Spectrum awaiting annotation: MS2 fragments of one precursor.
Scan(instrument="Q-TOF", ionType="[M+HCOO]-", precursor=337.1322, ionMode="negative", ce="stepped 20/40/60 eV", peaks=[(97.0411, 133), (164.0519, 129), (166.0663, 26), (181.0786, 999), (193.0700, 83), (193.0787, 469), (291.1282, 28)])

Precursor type [M+HCOO]-; M(neutral) = 337.1322 - 44.9982 = 292.1340 Da.
Of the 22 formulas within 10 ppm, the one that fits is C14H17FN4O2 (+1.5 ppm, RDBE 8).
Product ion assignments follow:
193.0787 C10H10FN2O-, loss of C5H8N2O3
181.0786 C9H10FN2O-, loss of C6H8N2O3
164.0519 C9H7FNO-, loss of C6H11N3O3
97.0411 C4H5N2O-, loss of C11H13FN2O3
Which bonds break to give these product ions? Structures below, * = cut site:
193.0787 *CNC(=O)NC(C)c1ccc(F)cc1
181.0786 *NC(=O)NC(C)c1ccc(F)cc1
164.0519 *C(=O)NC(C)c1ccc(F)cc1
97.0411 *Cc1nc(C)no1
Formula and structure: C14H17FN4O2; Cc1noc(CCNC(=O)NC(C)c2ccc(F)cc2)n1
